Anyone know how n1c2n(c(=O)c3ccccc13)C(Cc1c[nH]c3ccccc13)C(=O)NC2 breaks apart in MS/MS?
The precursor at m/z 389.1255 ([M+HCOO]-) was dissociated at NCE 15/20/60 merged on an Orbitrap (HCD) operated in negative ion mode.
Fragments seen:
mz,intensity,formula
214.062,100,C11H8N3O2-
343.118,44,C20H15N4O2-
145.040,26,C8H5N2O-
172.051,18,C9H6N3O-
159.056,9,C9H7N2O-
44.998,7,
216.077,4,C11H10N3O2-
199.038,4,C10H5N3O2-
171.056,4,C10H7N2O-
41.998,3,CNO-
244.071,3,
186.067,2,C10H8N3O-
